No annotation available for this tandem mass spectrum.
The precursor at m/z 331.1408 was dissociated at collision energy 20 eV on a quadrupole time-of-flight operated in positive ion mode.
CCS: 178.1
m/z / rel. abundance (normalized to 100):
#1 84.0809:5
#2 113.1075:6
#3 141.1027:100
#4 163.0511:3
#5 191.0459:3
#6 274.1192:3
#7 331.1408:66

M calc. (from [M+H]+): 331.1408 - 1.0073 = 330.1335 Da
We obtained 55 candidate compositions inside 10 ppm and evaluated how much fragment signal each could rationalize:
C11H21F3N4O2S -0.6 ppm, 100%
C16H18N4O4 +2.2 ppm, 100%
C11H19ClN8O2 +4.8 ppm, 100%
C10H19N8O3P +5.3 ppm, 100%
C14H15FN8O -5.3 ppm, 100%
Tie-break: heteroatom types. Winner C16H18N4O4 (+2.2 ppm, RDBE 10); runner-up C11H19ClN8O2 needs more element kinds.
Fragment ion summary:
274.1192 C14H16N3O3+, loss of C2H3NO
141.1027 C7H13N2O+, loss of C9H6N2O3
113.1075 C6H13N2+, loss of C10H6N2O4
84.0809 C5H10N+, loss of C11H9N3O4
Portions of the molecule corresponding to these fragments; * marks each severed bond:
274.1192 *C(NCc1nc(-c2ccc3c(c2)OCO3)no1)C(*)(C)C
141.1027 *CNC1C(=O)NCC1(C)C
Best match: 3-({[3-(1,3-dioxaindan-5-yl)-1,2,4-oxadiazol-5-yl]methyl}amino)-4,4-dimethylpyrrolidin-2-one (C16H18N4O4), SMILES CC1(C)CNC(=O)C1NCc1nc(-c2ccc3c(c2)OCO3)no1
